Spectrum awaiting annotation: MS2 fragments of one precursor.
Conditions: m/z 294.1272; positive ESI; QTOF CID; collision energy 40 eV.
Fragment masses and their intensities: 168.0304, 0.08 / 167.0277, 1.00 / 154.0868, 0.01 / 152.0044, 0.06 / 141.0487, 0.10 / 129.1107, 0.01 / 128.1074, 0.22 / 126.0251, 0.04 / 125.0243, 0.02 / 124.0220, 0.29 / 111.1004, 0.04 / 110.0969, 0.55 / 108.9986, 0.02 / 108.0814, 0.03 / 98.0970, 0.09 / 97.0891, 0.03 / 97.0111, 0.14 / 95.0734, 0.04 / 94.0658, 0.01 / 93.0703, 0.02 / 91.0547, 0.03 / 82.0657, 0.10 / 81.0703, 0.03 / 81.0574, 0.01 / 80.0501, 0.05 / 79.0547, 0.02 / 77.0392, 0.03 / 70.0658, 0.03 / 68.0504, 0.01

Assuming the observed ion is [M+H]+, M is 294.1272 - 1.0073 = 293.1199 Da.
Note: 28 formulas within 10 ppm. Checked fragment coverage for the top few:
C14H19N3O2S +0.4 ppm, 94%
C13H21ClFNO3 +1.8 ppm, 75%
C12H21FNO4P +2.4 ppm, 73%
C11H20FN3O3S -3.5 ppm, 60%
C12H24NO3PS -5.2 ppm, 56%
Fragment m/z 124.0220 (C6H6NS+) is derivable from C14H19N3O2S only; C13H21ClFNO3 lacks the atoms for it.
Note: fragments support C14H19N3O2S best. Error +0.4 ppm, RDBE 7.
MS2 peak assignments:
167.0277 C7H7N2OS+, loss of C7H13NO
141.0487 C6H9N2S+, loss of C8H11NO2
128.1074 C7H14NO+, loss of C7H6N2OS
124.0220 C6H6NS+, loss of C8H14N2O2
110.0969 C7H12N+, loss of C7H8N2O2S
Portions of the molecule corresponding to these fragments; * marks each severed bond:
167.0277 *C(=O)Nc1ccc(SC)cn1
141.0487 *Nc1ccc(SC)cn1
128.1074 *N1CCCC2CC21CO
124.0220 *c1ccc(SC)cn1
Confirmed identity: rac-(1R,6S)-1-(hydroxymethyl)-N-[5-(methylsulfanyl)pyridin-2-yl]-2-azabicyclo[4.1.0]heptane-2-carboxamide, C14H19N3O2S, CSc1ccc(NC(=O)N2CCCC3CC32CO)nc1
